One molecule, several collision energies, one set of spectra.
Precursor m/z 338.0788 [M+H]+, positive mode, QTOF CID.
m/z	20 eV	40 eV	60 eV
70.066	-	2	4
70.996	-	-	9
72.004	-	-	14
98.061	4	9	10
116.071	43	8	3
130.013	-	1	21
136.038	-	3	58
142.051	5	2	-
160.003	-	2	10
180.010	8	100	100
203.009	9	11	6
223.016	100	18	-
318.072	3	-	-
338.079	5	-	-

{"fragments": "223.016 C7H6F3N2OS+; 116.071 C5H10NO2+; 98.061 C5H8NO+", "formula": "C12H14F3N3O3S", "smiles": "Cc1csc(C(NC(=O)N2CCC(C(=O)O)C2)C(F)(F)F)n1"}
